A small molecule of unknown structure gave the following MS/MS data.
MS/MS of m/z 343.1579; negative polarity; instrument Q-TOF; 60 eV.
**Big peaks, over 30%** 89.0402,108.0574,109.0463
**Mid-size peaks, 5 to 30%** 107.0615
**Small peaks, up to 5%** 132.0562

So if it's [M-H]-, the molecule itself is 343.1579 + 1.0073 = 344.1652 Da.
Elemental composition C18H21FN4O2 (+0.9 ppm, RDBE 10), picked from 52 formulas within 10 ppm.
Peak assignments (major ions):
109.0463 C7H6F-, loss of C11H14N4O2
107.0615 C6H7N2-, loss of C12H13FN2O2
The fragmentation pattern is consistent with Cc1nccc(NC2COCCC2NC(=O)c2cccc(F)c2C)n1, formula C18H21FN4O2.
The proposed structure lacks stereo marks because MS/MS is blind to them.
